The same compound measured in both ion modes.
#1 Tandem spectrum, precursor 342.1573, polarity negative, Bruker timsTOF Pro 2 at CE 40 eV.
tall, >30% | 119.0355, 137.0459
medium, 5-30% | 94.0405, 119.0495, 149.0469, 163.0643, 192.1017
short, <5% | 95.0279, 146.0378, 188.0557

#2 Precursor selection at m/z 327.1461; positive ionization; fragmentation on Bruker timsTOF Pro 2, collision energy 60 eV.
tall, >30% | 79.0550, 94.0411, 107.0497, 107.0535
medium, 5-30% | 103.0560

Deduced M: 343.1646 from 342.1573 as [M-H]-; 343.1654 from 327.1461 as [M+H-NH3]+.
Q: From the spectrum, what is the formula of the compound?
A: C17H21N5O3
Q: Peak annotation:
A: from the [M-H]- precursor, 192.1017 C11H14NO2-, 163.0643 C7H7N4O-, 137.0459 C5H5N4O-, 119.0495 C8H7O-, 119.0355 C5H3N4-
Q: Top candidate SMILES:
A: c1(C(=O)NCC(Cc2ccc(OCC)cc2)C(N)=O)nccnc1N
